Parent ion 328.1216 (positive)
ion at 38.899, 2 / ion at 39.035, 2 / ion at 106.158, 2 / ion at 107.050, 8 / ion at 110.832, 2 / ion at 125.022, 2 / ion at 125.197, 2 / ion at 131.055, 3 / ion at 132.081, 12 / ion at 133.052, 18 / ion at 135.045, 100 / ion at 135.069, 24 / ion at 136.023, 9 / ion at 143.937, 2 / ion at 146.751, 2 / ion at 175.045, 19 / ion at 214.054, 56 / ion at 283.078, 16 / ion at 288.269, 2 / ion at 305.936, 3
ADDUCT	[M+H]+
NEUTRAL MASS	327.1140
FORMULA	C15H21NO5S
FRAGMENTS	133.052 C8H7NO+, 107.050 C7H7O+
SMILES	O=C(O)c1cccc(CNS(=O)(=O)CCC2CCOCC2)c1
INSTRUMENT	Bruker timsTOF Pro 2
COLLISION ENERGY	20/40/60 eV combined
CCS	260.1
